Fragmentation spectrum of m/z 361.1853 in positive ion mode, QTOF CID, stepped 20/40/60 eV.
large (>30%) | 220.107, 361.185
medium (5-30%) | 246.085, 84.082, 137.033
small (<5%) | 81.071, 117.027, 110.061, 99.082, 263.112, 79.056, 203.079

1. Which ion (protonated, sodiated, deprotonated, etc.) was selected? [M+H]+
2. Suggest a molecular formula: C16H23F3N4O2
3. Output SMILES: O=C(NC1CCCOCC1)N1CCC(n2ccc(C(F)(F)F)n2)CC1
